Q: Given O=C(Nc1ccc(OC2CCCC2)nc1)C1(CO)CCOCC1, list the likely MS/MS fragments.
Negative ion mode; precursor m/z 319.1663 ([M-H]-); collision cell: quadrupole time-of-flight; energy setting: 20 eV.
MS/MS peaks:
# S over 30%
177.104	289.156	319.166
# M 5 to 30%
108.034
